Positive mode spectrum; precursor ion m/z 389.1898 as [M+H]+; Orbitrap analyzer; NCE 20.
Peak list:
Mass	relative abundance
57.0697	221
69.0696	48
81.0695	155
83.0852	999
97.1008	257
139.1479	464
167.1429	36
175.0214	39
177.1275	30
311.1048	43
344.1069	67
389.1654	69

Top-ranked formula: C21H28N2O3S
Molecular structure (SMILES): CCCCC1CCC(C(=O)NNS(=O)(=O)c2ccc3ccccc3c2)CC1
